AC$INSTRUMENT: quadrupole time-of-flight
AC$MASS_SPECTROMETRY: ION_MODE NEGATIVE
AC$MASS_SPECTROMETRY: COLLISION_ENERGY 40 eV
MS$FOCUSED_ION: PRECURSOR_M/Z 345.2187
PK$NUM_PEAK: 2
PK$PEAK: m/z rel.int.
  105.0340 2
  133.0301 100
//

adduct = [M-H]-
candidate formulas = C20H30N2O3 (+1.0 ppm), C18H35O4P (-3.8 ppm), C19H35ClO3 (-4.3 ppm), C20H30F4 (-6.9 ppm); 18 CHNOPSFCl formulas within 10 ppm
formula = C20H30N2O3
fragments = 133.0301 C8H5O2-
smiles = O=C(Cc1ccccc1O)N1CCC(CCCN2CCOCC2)CC1
